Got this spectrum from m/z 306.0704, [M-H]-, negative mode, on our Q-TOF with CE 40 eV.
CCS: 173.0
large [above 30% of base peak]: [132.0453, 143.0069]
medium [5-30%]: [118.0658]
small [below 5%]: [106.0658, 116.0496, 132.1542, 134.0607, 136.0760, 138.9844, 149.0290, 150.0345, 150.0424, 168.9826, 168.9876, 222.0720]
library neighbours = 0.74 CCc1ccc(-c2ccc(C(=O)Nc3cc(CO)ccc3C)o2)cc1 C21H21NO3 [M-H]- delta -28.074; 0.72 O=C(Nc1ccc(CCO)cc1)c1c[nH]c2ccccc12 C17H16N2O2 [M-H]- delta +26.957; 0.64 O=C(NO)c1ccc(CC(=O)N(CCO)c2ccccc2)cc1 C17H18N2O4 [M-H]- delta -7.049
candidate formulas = C16H15ClFNO2 (+0.5 ppm), C9H17F4N3S2 (-7.6 ppm), C9H14FN5O4S (+8.5 ppm); 55 CHNOPSFCl formulas within 10 ppm
formula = C16H15ClFNO2
precursor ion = C16H14ClFNO2-
groups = amide; alcohol; benzene ring; aryl fluoride; aryl chloride
name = 2-(2-chloro-4-fluorophenyl)-N-[5-(hydroxymethyl)-2-methylphenyl]acetamide
smiles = Cc1ccc(CO)cc1NC(=O)Cc1ccc(F)cc1Cl
